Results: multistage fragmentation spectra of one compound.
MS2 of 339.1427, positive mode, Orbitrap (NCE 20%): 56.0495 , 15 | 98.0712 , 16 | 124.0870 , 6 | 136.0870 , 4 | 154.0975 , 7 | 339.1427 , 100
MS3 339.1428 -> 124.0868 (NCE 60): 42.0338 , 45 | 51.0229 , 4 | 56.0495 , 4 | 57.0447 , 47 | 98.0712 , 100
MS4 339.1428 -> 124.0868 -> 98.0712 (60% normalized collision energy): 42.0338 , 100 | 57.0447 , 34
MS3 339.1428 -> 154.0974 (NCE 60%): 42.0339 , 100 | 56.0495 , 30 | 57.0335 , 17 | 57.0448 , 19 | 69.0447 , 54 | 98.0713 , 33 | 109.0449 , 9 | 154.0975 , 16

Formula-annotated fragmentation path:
C16H18F3N4O+ -(C10H8F3NO)-> C6H10N3+ -(C2H2)-> C4H8N3+
1. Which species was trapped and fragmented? [M+H]+
2. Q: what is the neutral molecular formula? C16H17F3N4O
3. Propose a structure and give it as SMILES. Cc1nc(C)n(C2CN(C(=O)Cc3ccccc3C(F)(F)F)C2)n1
